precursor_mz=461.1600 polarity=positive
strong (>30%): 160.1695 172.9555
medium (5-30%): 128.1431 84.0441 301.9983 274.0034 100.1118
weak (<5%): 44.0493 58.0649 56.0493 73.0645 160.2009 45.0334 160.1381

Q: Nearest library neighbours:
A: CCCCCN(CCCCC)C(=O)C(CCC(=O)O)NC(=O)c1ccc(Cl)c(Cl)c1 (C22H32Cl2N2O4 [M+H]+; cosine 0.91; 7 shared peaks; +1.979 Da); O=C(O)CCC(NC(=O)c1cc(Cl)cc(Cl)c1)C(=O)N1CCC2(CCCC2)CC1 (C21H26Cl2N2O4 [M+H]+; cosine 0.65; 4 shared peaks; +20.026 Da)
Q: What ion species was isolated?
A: [M+H]+
Q: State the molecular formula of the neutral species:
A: C21H30Cl2N2O5
Q: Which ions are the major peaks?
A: 172.9555 C7H3Cl2O+, 160.1695 C9H22NO+, 128.1431 C8H18N+
Q: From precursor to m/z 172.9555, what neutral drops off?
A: C14H28N2O4
Q: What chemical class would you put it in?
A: Organic acids and derivatives > Carboxylic acids and derivatives > Amino acids, peptides, and analogues
Q: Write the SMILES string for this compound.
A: CCCCCN(CCCOC)C(=O)C(CCC(=O)O)NC(=O)c1ccc(Cl)c(Cl)c1
Q: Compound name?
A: Loxiglumide
Q: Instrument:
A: Orbitrap ID-X
Q: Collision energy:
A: stepped or merged NCE 15/20/60
